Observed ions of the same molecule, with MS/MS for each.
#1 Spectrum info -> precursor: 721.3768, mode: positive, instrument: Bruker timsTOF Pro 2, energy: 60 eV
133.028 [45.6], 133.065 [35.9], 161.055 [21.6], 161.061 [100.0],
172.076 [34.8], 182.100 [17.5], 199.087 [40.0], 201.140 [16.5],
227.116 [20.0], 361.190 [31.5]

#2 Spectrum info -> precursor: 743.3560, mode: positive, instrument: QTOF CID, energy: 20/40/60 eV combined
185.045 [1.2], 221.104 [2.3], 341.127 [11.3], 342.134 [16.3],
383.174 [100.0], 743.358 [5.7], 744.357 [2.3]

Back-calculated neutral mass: 360.1848 from 721.3768 as [2M+H]+, 360.1834 from 743.3560 as [2M+Na]+.
Candidate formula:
C23H24N2O2
Interpreted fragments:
from the [2M+H]+ precursor, 201.140 C13H17N2+; 199.087 C12H11N2O+; 161.061 C10H9O2+; 133.065 C9H9O+; 133.028 C8H5O2+
Annotated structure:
C=CCOc1ccccc1C(=O)N1CCC(c2c[nH]c3ccccc23)CC1
